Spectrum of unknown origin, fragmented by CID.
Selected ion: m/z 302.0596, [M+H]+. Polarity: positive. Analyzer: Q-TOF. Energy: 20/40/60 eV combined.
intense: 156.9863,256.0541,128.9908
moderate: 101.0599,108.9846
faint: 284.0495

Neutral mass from [M+H]+: 302.0596 - 1.0073 = 301.0523 Da.
Of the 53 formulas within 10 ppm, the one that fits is C13H13ClFNO4 (+2.0 ppm, RDBE 7).
My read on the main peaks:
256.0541 C12H12ClFNO2+, loss of formic acid (or H2O + CO) (CH2O2)
156.9863 C7H3ClFO+, loss of C6H11NO3
128.9908 C6H3ClF+, loss of C7H11NO4
101.0599 C5H9O2+, loss of C8H5ClFNO2
Substructures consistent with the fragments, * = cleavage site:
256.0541 *C1(NC(=O)c2cc(Cl)ccc2F)CC(OC)C1
156.9863 *C(=O)c1cc(Cl)ccc1F
128.9908 *c1cc(Cl)ccc1F
101.0599 *C1CC(*)(C(=O)O)C1
Output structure O=C(NC1(C(=O)O)CC(OC)C1)c1cc(Cl)ccc1F, formula C13H13ClFNO4.
